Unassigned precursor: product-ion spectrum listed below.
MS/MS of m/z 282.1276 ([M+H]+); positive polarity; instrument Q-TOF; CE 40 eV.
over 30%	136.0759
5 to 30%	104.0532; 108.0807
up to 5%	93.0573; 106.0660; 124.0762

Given [M+H]+, one obtains M = 282.1276 - 1.0073 = 281.1203 Da.
20 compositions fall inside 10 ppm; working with C13H19N3O2S (+1.9 ppm; RDBE 6).
Candidate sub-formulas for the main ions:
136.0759 C8H10NO+, loss of C5H10N2OS
108.0807 C7H10N+, loss of C6H10N2O2S
104.0532 C4H10NS+, loss of C9H10N2O2
93.0573 C6H7N+, loss of C7H13N2O2S
Product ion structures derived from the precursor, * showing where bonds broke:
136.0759 *Cc1c(C)cc(C)[nH]c1=O
104.0532 *N1CCSCC1
What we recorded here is N-[(4,6-dimethyl-2-oxo-1,2-dihydropyridin-3-yl)methyl]thiomorpholine-4-carboxamide, with formula C13H19N3O2S and SMILES Cc1cc(C)c(CNC(=O)N2CCSCC2)c(=O)[nH]1.
